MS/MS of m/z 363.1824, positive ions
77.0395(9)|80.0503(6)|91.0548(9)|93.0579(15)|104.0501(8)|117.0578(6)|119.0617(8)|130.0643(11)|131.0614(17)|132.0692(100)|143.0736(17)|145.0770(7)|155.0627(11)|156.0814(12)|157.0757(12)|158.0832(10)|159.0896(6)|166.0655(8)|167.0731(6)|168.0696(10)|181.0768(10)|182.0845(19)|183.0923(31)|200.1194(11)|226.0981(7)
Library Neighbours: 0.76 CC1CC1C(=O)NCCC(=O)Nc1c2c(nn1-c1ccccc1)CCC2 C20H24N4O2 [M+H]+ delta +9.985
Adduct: [M+H]+
Candidate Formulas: C15H28Cl2N6 (-0.3 ppm), C21H22N4O2 (+2.3 ppm), C16H20F2N8 (-7.7 ppm); 66 CHNOPSFCl formulas within 10 ppm
Formula: C21H22N4O2
Precursor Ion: C21H23N4O2+
Fragments: 200.1194 C12H14N3+; 183.0923 C12H11N2+; 182.0845 C12H10N2+; 157.0757 C10H9N2+; 155.0627 C10H7N2+; 132.0692 C8H8N2+; 131.0614 C8H7N2+; 93.0579 C6H7N+
Smiles: COc1ccccc1CNC(=O)Nc1c2c(nn1-c1ccccc1)CCC2
Instrument: Bruker timsTOF Pro 2
Collision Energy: 60 eV
Ccs: 187.6
